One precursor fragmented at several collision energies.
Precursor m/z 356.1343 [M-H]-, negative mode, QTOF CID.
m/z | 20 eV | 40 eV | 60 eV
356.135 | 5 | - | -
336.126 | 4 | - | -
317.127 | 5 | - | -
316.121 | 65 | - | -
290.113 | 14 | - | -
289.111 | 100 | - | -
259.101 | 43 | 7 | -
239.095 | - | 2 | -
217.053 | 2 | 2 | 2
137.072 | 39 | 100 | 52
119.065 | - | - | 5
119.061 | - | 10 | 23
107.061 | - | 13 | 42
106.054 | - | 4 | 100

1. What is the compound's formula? C15H18F3N5O2
2. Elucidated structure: Cc1nn(CC(F)(F)F)cc1C(=O)NCC1CCOC1c1cn[nH]c1
3. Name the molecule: 3-methyl-N-{[(2S,3R)-2-(1H-pyrazol-4-yl)oxolan-3-yl]methyl}-1-(2,2,2-trifluoroethyl)-1H-pyrazole-4-carboxamide
